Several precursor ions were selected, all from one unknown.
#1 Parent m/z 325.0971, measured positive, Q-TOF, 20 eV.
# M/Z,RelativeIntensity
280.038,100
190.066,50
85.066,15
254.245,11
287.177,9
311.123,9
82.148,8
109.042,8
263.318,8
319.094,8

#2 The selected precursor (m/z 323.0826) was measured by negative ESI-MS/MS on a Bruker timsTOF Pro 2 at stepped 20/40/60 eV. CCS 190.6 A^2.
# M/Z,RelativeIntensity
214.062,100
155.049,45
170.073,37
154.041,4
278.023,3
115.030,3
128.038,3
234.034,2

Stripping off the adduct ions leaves 324.0898 from 325.0971 as [M+H]+; 324.0899 from 323.0826 as [M-H]-.
formula	C13H16N4O4S
fragments	from the [M+H]+ precursor, 280.038 C11H10N3O4S+
smiles	CN(C)S(=O)(=O)Nc1ccc(-c2nn(C)cc2C(=O)O)cc1
